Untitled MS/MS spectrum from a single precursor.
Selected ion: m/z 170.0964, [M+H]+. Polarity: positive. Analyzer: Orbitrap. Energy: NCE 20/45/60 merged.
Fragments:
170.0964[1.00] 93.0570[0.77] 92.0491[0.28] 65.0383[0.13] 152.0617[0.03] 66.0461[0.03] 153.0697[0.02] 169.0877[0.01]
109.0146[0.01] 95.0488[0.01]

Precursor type [M+H]+; M(neutral) = 170.0964 - 1.0073 = 169.0891 Da.
No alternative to C12H11N lies within 5 ppm; its error is -0.2 ppm and RDBE is 8.
Peak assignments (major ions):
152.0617 C12H8+, loss of H4N
93.0570 C6H7N+, loss of C6H5
92.0491 C6H6N+, loss of benzene (C6H6)
Chemical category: Benzenoids > Benzene and substituted derivatives
So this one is Diphenylamine, C12H11N, with SMILES c1ccc(Nc2ccccc2)cc1.
